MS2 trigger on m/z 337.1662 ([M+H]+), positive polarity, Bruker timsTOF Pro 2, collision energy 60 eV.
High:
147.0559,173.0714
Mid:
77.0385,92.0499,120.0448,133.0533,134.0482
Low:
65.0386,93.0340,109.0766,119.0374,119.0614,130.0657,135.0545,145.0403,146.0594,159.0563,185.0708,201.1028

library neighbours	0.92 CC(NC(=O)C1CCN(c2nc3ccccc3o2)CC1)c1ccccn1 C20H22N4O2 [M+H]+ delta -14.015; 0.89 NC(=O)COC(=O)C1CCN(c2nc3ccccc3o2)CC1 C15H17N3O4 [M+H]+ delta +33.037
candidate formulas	C10H22FN8O2P (+0.6 ppm), C13H25ClF4N2O (-0.7 ppm), C19H20N4O2 (+0.9 ppm); 44 CHNOPSFCl formulas within 10 ppm
formula	C19H20N4O2
fragments	201.1028 C12H13N2O+; 173.0714 C10H9N2O+; 147.0559 C8H7N2O+; 135.0545 C7H7N2O+; 134.0482 C7H6N2O+; 120.0448 C7H6NO+; 92.0499 C6H6N+; 77.0385 C6H5+
rdbe	12
smiles	O=C(NCc1ccccn1)C1CCN(c2nc3ccccc3o2)CC1
